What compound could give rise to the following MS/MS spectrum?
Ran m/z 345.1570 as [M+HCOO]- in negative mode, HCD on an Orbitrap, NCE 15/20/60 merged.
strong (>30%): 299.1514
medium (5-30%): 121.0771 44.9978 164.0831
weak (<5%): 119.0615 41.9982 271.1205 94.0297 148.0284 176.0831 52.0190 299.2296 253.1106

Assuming [M+HCOO]-, what neutral mass results? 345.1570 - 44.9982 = 300.1588 Da.
Accurate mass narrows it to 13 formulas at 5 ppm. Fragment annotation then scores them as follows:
C16H20N4O2 +0.6 ppm, 100%
C9H20N10S -1.7 ppm, 100%
C11H21ClN8 +3.4 ppm, 100%
Both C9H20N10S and C16H20N4O2 rationalize the MS/MS pattern to the same extent, and the correct formula is C16H20N4O2 (+0.6 ppm, RDBE 9).
Interpretation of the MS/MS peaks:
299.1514 C16H19N4O2-, loss of formic acid from the adduct (CH2O2)
164.0831 C8H10N3O-, loss of C9H11NO3
121.0771 C7H9N2-, loss of C10H12N2O4
119.0615 C7H7N2-, loss of C10H14N2O4
41.9982 CNO-, loss of C16H21N3O3; cyanate
Fragmentation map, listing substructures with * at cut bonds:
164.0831 *NC(=O)c1n[nH]c2c1CCCC2
121.0771 *c1n[nH]c2c1CCCC2
119.0615 *c1n[nH]c2c1CCCC2
Here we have N-[(2-ETHOXYPYRIDIN-3-YL)METHYL]-4,5,6,7-TETRAHYDRO-1H-INDAZOLE-3-CARBOXAMIDE, C16H20N4O2, whose SMILES is CCOc1ncccc1CNC(=O)c1n[nH]c2c1CCCC2.
